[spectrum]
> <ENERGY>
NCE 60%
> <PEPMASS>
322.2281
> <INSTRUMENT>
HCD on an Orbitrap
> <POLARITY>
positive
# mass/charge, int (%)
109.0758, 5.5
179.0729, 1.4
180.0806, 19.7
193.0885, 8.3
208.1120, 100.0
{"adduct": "[M+H]+", "formula": "C21H27N3", "smiles": "c1cccc2c1c1cc(CNCC3CCNCC3)ccc1n2CC"}
